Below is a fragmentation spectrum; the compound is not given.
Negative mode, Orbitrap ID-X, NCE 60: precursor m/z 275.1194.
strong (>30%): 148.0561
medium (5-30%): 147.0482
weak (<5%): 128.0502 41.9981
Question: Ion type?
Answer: [M-H]-
Question: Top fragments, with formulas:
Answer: 148.0561 C9H7FN-, 147.0482 C9H6FN-, 128.0502 C9H6N-
Question: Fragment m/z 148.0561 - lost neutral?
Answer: C6H9NO2
Question: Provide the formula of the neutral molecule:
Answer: C15H17FN2O2
Question: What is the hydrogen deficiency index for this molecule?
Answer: 8
Question: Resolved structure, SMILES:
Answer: Cc1cc(F)cc2[nH]c(C(=O)NC3(CCO)CC3)cc12
